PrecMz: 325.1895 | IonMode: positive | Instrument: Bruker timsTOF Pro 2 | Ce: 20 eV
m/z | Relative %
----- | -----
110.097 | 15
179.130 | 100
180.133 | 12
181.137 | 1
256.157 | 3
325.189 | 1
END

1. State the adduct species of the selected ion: [M+H]+
2. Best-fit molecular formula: C16H20N8
3. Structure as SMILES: c1ccc(-n2nnnc2CN2CCCCC2Cn2cncn2)cc1
